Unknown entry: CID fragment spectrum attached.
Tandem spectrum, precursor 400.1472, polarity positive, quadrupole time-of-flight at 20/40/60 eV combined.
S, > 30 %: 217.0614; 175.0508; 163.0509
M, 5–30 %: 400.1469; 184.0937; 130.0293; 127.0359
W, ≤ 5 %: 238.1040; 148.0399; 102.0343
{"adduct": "[M+H]+", "formula": "C21H19F2N3O3", "smiles": "C1CC1N(Cc1c(F)cccc1F)C(=O)CCn1[nH]c(=O)c2ccccc2c1=O"}
